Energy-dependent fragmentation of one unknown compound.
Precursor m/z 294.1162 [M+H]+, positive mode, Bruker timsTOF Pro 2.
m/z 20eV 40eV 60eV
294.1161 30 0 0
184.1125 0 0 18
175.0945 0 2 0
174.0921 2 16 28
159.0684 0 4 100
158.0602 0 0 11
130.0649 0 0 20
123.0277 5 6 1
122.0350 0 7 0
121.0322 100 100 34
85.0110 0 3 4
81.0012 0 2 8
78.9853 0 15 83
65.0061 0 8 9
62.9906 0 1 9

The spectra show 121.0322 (C4H9O2S+) as the strongest signal at low energy, with 159.0684 (C10H9NO+) taking its place at high energy.
{"formula": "C15H19NO3S", "smiles": "CCc1cc(OCCCS(C)(=O)=O)c2ccccc2n1", "name": "2-ethyl-4-(3-methanesulfonylpropoxy)quinoline"}
